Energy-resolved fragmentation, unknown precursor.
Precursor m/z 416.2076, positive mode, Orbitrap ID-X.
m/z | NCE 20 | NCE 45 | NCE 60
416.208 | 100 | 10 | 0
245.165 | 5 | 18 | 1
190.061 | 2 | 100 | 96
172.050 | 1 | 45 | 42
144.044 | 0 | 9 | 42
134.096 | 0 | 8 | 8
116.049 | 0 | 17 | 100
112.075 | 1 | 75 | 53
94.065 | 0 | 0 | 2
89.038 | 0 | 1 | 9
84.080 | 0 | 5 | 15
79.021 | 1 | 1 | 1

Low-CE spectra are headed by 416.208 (C24H26N5O2+); high-CE spectra are headed by 116.049 (C8H6N+).
Q: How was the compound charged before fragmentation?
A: [M+H]+
Q: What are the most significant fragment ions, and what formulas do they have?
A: 245.165 C15H21N2O+, 172.050 C9H6N3O+, 144.044 C9H6NO+, 116.049 C8H6N+, 112.075 C6H10NO+, 84.080 C5H10N+
Q: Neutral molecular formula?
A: C24H25N5O2
Q: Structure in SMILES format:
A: CC1Cc2ccccc2N1C(=O)C1CCN(C(=O)c2cc(-c3ccncc3)n[nH]2)CC1
Q: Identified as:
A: 2-METHYL-1-{1-[5-(PYRIDIN-4-YL)-1H-PYRAZOLE-3-CARBONYL]PIPERIDINE-4-CARBONYL}-2,3-DIHYDRO-1H-INDOLE
